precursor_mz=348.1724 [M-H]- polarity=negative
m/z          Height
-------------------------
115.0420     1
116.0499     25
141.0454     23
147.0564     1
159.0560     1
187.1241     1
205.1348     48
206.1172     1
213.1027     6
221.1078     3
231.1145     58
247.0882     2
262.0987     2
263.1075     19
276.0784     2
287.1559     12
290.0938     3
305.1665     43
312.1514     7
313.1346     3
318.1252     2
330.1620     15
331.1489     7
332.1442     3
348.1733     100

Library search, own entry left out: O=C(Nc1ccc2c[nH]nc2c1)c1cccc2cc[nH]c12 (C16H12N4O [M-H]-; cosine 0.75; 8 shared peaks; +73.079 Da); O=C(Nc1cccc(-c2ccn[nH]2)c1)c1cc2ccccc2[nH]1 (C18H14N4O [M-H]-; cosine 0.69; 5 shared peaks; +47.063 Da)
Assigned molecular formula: C21H23N3O2
What's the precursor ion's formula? C21H22N3O2-
Give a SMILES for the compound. c1ccc(C(=O)Nc2ccc(C)c(NC(=O)C(C)(C)C)c2)c2[nH]ccc12
MS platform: Bruker timsTOF Pro 2
Energy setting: 40 eV
CCS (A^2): 196.6
